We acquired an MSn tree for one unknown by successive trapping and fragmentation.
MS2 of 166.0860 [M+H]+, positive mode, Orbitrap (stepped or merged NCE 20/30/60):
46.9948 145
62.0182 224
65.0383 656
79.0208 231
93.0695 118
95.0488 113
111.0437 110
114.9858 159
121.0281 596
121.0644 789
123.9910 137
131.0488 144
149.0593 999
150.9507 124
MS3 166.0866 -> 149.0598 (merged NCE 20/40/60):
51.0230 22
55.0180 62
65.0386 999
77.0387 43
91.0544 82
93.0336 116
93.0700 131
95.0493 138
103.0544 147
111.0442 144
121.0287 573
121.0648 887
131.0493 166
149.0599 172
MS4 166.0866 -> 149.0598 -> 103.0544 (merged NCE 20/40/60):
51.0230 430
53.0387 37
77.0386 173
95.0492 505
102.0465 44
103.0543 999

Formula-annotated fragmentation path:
C9H12NO2+ -(H3N)-> C9H9O2+ -(CH2O2)-> C8H7+
Question: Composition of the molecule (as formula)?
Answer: C9H11NO2
Question: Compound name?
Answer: 2-ETHOXYBENZAMIDE
Question: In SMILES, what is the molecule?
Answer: CCOc1ccccc1C(N)=O
